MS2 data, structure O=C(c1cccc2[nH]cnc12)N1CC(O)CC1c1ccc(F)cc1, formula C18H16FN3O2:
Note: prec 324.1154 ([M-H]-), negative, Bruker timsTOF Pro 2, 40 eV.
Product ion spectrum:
mz,intensity,formula
117.045,100,C7H5N2-
202.062,79,C10H8N3O2-
174.067,74,C9H8N3O-
184.052,51,C10H6N3O-
116.038,39,C7H4N2-
160.052,34,C8H6N3O-
306.106,29,C18H13FN3O-
142.039,14,
288.094,12,C18H11FN3-
304.089,12,
322.098,7,
145.041,6,C8H5N2O-
Ion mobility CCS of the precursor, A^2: 180.9
